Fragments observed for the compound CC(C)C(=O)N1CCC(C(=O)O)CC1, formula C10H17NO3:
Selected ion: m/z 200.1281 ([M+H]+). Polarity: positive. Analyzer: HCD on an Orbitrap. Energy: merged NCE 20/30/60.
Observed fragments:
41.038;12(C3H5+) 43.054;15(C3H7+) 55.054;4(C4H7+) 56.049;8(C3H6N+) 71.049;3(C4H7O+) 84.080;20(C5H10N+) 94.065;3(C6H8N+) 112.075;31(C6H10NO+) 130.086;100(C6H12NO2+) 200.128;42(C10H18NO3+)
